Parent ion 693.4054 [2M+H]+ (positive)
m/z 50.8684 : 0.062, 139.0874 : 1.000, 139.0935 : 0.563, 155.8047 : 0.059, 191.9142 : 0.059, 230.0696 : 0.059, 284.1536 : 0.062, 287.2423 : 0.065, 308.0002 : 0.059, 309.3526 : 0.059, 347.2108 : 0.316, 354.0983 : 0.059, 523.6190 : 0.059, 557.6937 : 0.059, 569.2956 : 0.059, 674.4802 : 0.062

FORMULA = C18H26N4O3
FRAGMENTS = 139.0874 C7H11N2O+
SMILES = COc1c(CN2CC(OC)CC2COc2cccnc2)c(C)nn1C
INSTRUMENT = Bruker timsTOF Pro 2
COLLISION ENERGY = stepped 20/40/60 eV
CCS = 260.0
